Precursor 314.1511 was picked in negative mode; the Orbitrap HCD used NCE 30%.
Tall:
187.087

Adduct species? [M-H]-. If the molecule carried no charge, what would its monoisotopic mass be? 315.1583. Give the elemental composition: C17H21N3O3. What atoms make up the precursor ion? C17H20N3O3-. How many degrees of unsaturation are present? 9. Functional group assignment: lactam, urea, benzene ring. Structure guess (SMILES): C1Cc2cc(NC(=O)NCC3CCCO3)cc3c2N1C(=O)CC3.
